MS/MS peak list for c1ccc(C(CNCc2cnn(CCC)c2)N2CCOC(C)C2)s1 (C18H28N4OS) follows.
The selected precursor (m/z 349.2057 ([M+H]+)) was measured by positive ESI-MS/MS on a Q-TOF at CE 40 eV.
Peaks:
> 81.045:351 (C4H5N2+)
> 97.011:999 (C5H5S+)
> 102.092:33 (C5H12NO+)
> 111.026:45 (C6H7S+)
> 122.071:25 (C6H8N3+)
> 123.092:861 (C7H11N2+)
> 164.119:32 (C9H14N3+)
> 177.048:31 (C9H9N2S+)
> 219.095:39 (C12H15N2S+)
